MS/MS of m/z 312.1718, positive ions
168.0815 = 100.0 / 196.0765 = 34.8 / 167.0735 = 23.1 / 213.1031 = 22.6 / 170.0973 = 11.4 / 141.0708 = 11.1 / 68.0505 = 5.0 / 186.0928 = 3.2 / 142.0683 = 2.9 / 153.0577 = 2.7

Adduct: [M+H]+
Neutral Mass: 311.1634
Formula: C18H21N3O2
Smiles: c1ncc(-c2cccc(C)c2)cc1C(=O)NC1CNCC1OC
Name: rac-N-[(3R,4R)-4-methoxypyrrolidin-3-yl]-5-(3-methylphenyl)pyridine-3-carboxamide
Instrument: Bruker timsTOF Pro 2
Collision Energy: 40 eV
Ccs: 187.8
